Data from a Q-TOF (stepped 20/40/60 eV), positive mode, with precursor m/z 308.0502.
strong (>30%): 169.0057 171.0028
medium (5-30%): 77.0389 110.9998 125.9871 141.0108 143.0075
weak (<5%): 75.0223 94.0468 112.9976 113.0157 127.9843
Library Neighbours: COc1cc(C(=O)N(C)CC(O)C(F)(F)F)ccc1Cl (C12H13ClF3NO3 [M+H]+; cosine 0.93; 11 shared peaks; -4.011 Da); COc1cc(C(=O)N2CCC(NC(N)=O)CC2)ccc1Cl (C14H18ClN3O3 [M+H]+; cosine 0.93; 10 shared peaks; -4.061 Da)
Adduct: [M+H]+
Formula: C12H12ClF2NO4
Fragments: 125.9871 C6H3ClO+, 110.9998 C6H4Cl+, 77.0389 C6H5+
Smiles: COc1cc(C(=O)NC(CC(F)F)C(=O)O)ccc1Cl
